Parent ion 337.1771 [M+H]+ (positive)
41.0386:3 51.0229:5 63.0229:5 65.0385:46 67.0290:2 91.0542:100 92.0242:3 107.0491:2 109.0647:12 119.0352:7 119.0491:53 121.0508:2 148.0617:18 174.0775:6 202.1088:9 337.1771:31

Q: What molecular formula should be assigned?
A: C18H20N6O
Q: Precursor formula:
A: C18H21N6O+
Q: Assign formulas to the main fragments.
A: 119.0491 C8H7O+, 91.0542 C7H7+, 65.0385 C5H5+
Q: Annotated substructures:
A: amide, benzene ring, piperidine, imidazole, pyrimidine
Q: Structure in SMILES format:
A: n1c[nH]c2c(N3CCC(NC(=O)c4ccccc4C)CC3)ncnc12
Q: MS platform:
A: Orbitrap ID-X, MSn scans merged into one pseudo-MS2
Q: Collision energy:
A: NCE 20/30/40/60 merged
